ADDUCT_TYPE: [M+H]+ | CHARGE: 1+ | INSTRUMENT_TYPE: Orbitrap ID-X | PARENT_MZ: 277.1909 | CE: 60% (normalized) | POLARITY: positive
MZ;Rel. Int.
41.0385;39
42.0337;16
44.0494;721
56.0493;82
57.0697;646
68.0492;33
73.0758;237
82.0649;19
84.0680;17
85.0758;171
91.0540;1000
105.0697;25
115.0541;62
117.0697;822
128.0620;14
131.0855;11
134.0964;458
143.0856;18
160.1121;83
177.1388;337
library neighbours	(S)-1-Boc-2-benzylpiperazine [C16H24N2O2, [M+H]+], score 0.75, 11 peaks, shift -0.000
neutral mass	276.1838
formula	C16H24N2O2
precursor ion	C16H25N2O2+
fragments	134.0964 C9H12N+; 117.0697 C9H9+; 91.0540 C7H7+; 57.0697 C4H9+; 44.0494 C2H6N+
groups	secondary amine; carbamate; benzene ring; piperazine
smiles	CC(C)(C)OC(=O)N1CCNC(Cc2ccccc2)C1
name	1-BOC-3-BENZYLPIPERAZINE
